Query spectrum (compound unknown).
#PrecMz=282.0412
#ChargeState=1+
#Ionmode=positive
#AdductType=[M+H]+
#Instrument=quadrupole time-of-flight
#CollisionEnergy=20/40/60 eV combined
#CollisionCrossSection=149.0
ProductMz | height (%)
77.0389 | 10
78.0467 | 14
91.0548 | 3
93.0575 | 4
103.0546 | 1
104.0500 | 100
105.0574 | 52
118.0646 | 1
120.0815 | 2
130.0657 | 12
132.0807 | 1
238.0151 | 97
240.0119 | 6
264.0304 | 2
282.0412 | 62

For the [M+H]+ case the neutral comes to 282.0412 - 1.0073 = 281.0339 Da.
Accurate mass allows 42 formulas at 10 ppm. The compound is C10H10F3NO3S (+2.0 ppm, 5 rings plus double bonds).
Sub-formulas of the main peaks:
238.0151 C8H7F3NO2S+, loss of C2H4O
105.0574 C7H7N+, loss of C3H4F3O3S
104.0500 C7H6N+, loss of C3H5F3O3S
93.0575 C6H7N+, loss of C4H4F3O3S
78.0467 C6H6+, loss of C4H5F3NO3S
77.0389 C6H5+, loss of C4H6F3NO3S; phenyl
In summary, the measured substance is c1(N2CC(O)C2)ccccc1S(=O)(=O)C(F)(F)F, of composition C10H10F3NO3S.
